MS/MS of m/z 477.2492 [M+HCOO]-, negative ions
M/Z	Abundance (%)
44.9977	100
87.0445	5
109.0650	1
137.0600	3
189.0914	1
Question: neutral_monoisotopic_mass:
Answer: 432.2512
Question: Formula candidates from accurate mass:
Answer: C25H36O6 (-0.4 ppm), C17H38ClFN4O5 (-1.1 ppm), C17H39F2N4O2PS (+2.4 ppm), C18H34ClFN8O (-4.2 ppm), C19H37F4N2O2P (-4.4 ppm); 40 CHNOPSFCl formulas within 5 ppm
Question: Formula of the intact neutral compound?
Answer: C25H36O6
Question: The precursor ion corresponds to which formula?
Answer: C26H37O8-
Question: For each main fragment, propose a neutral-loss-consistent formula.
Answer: 87.0445 C4H7O2-, 44.9977 CHO2-
Question: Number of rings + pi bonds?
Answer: 8
Question: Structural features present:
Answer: ester; ketone; alcohol; steroid-type tetracycle
Question: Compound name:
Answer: hydrocortisone butyrate
Question: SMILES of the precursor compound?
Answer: CCCC(=O)OC1(C(=O)CO)CCC2C3CCC4=CC(=O)CCC4(C)C3C(O)CC21C
Question: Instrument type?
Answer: Orbitrap ID-X
Question: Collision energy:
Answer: 60% (normalized)
